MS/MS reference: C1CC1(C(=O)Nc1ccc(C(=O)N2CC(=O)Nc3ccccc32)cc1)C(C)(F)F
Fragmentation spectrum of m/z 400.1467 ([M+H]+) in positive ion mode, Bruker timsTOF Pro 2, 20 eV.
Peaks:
147.055|4 C8H7N2O+ / 175.051|8 / 186.092|4 C12H12NO+ / 212.070|2 C13H10NO2+ / 232.077|17 C13H11FNO2+ / 252.083|65 C13H12F2NO2+ / 360.135|51 C21H18N3O3+ / 372.152|5 C20H20F2N3O2+ / 380.141|36 C21H19FN3O3+ / 400.147|100 C21H20F2N3O3+
